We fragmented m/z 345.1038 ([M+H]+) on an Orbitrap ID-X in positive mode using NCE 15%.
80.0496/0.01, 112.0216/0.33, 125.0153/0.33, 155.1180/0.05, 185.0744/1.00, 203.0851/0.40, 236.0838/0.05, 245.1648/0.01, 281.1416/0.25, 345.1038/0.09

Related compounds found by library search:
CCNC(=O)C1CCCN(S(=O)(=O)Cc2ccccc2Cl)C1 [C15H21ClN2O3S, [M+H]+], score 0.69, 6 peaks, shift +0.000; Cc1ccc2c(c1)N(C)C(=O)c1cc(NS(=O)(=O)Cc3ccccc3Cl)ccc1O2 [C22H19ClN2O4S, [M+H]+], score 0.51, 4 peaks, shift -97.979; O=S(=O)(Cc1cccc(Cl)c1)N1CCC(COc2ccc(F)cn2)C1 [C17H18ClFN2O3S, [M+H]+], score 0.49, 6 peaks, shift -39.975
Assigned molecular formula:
C15H21ClN2O3S
The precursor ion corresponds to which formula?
C15H22ClN2O3S+
Compound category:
Organoheterocyclic compounds > Piperidines > Piperidinecarboxylic acids and derivatives
Give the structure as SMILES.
CN(C)C(=O)C1CCN(S(=O)(=O)Cc2ccc(Cl)cc2)CC1
